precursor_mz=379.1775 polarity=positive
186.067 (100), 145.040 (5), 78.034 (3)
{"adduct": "[M+H]+", "candidate_formulas": "C14H22N10OS (+0.9 ppm), C20H30Cl2F2 (+2.5 ppm), C21H22N4O3 (+2.7 ppm); 85 CHNOPSFCl formulas within 10 ppm", "formula": "C21H22N4O3", "fragments": "186.067 C10H8N3O+; 78.034 C5H4N+", "rdbe": "13", "smiles": "CCOC(=O)C(Cc1ccccc1)NC(=O)c1cnn(-c2ccccn2)c1C", "instrument": "Bruker timsTOF Pro 2", "collision_energy": "40 eV", "ccs": "192.2"}
